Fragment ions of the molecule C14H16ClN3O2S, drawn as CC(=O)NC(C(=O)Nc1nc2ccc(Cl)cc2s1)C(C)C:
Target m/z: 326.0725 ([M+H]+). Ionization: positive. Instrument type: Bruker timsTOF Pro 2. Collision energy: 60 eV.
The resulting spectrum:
30-100% | 150.0251 [C7H6N2S+], 184.9941 [C7H6ClN2S+], 72.0809 [C4H10N+]
5-30% | 123.0142, 157.9824, 122.0062, 142.9717
0-5% | 108.0025, 149.0181, 126.0102, 98.9997, 96.0028
CCS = 174.6
